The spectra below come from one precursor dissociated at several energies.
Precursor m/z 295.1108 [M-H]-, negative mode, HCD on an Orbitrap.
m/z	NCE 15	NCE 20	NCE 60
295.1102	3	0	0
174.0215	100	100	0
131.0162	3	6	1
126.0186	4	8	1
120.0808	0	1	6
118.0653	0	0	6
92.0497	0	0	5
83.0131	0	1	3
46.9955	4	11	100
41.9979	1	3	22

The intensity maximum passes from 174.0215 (C6H8NO3S-) at low energy to 46.9955 (CH3S-) at high energy.
Question: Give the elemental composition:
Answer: C14H20N2O3S
Question: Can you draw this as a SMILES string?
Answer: CCN(C(=O)NC(CCSC)C(=O)O)c1ccccc1
